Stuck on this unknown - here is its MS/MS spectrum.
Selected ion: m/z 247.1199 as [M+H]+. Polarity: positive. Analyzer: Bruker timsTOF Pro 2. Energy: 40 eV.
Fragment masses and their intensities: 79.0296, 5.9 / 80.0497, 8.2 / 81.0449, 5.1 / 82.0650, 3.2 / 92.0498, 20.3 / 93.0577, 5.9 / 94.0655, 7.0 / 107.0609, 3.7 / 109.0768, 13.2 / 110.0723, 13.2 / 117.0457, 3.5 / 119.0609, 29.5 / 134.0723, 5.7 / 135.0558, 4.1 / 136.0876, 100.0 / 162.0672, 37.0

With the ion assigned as [M+H]+, the free molecule has mass 247.1199 - 1.0073 = 246.1126.
10 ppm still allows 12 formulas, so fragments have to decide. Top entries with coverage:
C9H15FN4O3 -0.8 ppm, 70%
C12H14N4O2 +3.9 ppm, 100%
C7H15ClN8 +7.3 ppm, 85%
C9H18N4O2S -9.8 ppm, 70%
The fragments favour C12H14N4O2 (+3.9 ppm; RDBE 8).
MS2 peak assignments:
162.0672 C8H8N3O+, loss of C4H7NO
136.0876 C7H10N3+, loss of C5H5NO2
134.0723 C7H8N3+, loss of C5H7NO2
119.0609 C7H7N2+, loss of C5H8N2O2
81.0449 C4H5N2+, loss of C8H10N2O2
80.0497 C5H6N+, loss of C7H9N3O2
79.0296 C4H3N2+, loss of C8H12N2O2
Candidate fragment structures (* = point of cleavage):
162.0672 *C(=O)Nc1ccc(C2CC2)nn1
136.0876 *Nc1ccc(C2CC2)nn1
134.0723 *Nc1ccc(C2CC2)nn1
119.0609 *c1ccc(C2CC2)nn1
Identification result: 1-(6-cyclopropylpyridazin-3-yl)-3-(4-hydroxybut-2-yn-1-yl)urea (C12H14N4O2) with SMILES O=C(NCC#CCO)Nc1ccc(C2CC2)nn1.
